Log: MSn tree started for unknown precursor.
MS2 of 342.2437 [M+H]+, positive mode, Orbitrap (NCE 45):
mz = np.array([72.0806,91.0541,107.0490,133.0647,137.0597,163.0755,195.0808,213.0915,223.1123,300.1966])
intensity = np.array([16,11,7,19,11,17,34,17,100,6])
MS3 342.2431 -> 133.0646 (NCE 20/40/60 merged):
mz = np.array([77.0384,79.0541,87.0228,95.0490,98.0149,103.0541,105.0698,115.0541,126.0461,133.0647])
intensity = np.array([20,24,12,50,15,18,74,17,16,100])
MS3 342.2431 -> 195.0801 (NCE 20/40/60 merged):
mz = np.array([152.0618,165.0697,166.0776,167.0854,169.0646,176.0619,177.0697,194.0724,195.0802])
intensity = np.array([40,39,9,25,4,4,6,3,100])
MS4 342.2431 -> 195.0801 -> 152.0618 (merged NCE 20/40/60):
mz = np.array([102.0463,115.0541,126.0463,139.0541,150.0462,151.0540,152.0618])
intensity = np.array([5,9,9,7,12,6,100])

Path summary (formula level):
C22H32NO2+ -(C13H23NO)-> C9H9O+
C22H32NO2+ -(C8H21NO)-> C14H11O+ -(C2H3O)-> C12H8+
Chemical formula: C22H31NO2. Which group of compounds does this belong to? Benzenoids > Benzene and substituted derivatives > Diphenylmethanes. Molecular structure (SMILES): CC(C)N(CCC(c1ccccc1)c1cc(CO)ccc1O)C(C)C. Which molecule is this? Desfesoterodine.
